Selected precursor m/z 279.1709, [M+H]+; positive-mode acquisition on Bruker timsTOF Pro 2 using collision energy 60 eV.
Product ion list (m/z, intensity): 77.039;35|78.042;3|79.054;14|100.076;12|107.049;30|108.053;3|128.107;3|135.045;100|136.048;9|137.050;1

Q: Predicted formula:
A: C15H22N2O3
Q: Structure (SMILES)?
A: Cc1ccc(C(=O)NCCCN2CCOCC2)c(O)c1
